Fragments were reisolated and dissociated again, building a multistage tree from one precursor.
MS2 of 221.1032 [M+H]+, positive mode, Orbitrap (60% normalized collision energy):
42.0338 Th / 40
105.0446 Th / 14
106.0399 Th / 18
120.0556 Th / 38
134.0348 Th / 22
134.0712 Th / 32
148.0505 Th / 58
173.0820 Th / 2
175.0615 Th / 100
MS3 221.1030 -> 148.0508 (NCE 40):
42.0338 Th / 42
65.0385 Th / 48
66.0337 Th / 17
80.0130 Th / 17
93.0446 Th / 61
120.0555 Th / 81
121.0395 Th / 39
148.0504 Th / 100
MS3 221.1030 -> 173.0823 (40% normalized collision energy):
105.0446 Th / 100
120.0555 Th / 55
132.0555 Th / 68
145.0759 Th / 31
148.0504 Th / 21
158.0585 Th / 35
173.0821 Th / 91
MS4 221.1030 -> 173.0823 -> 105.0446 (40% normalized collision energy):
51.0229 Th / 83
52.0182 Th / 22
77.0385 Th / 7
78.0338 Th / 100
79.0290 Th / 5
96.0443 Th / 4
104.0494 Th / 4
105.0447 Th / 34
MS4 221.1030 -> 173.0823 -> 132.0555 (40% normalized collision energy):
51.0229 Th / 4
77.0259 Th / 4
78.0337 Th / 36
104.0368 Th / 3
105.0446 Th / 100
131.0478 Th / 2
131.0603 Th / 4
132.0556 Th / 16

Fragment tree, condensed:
C10H13N4O2+ -(CH4O2)-> C9H9N4+ -(C2H3N)-> C7H6N3+
Give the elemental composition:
C10H12N4O2
In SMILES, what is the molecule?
CCn1cc(-c2nn(C)cc2C(=O)O)cn1
